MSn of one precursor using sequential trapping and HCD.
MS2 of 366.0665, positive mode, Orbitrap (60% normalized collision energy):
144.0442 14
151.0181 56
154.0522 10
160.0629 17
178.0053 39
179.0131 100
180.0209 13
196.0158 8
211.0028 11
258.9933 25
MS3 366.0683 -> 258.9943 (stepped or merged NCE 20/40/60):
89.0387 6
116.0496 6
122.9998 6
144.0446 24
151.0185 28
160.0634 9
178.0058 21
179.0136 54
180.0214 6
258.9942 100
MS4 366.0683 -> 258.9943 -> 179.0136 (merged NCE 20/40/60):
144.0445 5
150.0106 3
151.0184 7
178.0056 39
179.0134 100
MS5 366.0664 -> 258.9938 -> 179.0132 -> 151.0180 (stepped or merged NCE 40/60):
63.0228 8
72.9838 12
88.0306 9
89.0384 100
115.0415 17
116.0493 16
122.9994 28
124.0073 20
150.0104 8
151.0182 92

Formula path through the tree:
C16H17ClN3O3S+ -(C7H9N)-> C9H8ClN2O3S+ -(H2NO2S)-> C9H6ClNO+ -(CO)-> C8H6ClN+
Q: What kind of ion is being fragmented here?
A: [M+H]+
Q: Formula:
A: C16H16ClN3O3S
Q: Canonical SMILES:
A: Cc1ccccc1N1C(=O)c2cc(S(N)(=O)=O)c(Cl)cc2NC1C
Q: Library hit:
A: BIDD:GT0410
